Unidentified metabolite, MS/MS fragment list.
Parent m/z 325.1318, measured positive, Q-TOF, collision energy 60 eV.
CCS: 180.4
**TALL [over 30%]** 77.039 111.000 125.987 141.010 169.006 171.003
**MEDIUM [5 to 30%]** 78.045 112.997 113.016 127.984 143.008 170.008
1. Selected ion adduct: [M+H]+
2. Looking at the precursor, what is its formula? C16H22ClN2O3+
3. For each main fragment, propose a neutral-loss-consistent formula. 169.006 C8H6ClO2+; 141.010 C7H6ClO+; 125.987 C6H3ClO+; 111.000 C6H4Cl+; 77.039 C6H5+
4. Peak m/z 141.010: C7H6ClO+
5. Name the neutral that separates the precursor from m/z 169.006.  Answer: C8H16N2O
6. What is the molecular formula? C16H21ClN2O3
7. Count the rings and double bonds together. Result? 7
8. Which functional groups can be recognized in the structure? amide, lactam, methoxy, benzene ring, piperazine, aryl chloride
9. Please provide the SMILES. COc1cc(C(=O)N2CCNC(=O)C2CC(C)C)ccc1Cl
